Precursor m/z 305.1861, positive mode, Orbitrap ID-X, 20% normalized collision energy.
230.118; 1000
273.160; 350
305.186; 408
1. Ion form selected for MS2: [M+H]+
2. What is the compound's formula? C17H24N2O3
3. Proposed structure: O=C(Nc1cccc(C(=O)NCCOC)c1)C1CCCCC1
